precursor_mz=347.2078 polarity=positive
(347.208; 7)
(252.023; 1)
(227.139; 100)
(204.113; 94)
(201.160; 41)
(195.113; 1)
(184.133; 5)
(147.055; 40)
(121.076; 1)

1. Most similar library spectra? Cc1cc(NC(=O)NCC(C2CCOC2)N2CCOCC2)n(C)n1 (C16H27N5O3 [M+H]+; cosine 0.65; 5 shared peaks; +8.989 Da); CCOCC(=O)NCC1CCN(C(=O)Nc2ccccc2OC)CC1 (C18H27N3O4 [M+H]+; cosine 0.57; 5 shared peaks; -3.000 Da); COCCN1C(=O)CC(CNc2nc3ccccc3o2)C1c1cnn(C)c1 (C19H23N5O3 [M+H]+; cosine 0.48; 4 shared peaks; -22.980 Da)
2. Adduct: [M+H]+
3. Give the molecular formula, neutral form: C18H26N4O3
4. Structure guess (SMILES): O(C)C(=O)C1CCN(CCCNC(=O)c2cc3c(ccn3C)[nH]2)CC1
5. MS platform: Orbitrap ID-X
6. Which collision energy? NCE 30
